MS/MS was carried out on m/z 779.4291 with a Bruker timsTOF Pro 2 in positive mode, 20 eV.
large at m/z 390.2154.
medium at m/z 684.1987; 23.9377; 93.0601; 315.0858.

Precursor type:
[2M+H]+
Monoisotopic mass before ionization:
389.2103
Identify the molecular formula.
C24H27N3O2
Putative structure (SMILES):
Cc1cc(=O)c(C(=O)Nc2c(C(C)C)cccc2C(C)C)nn1-c1ccccc1
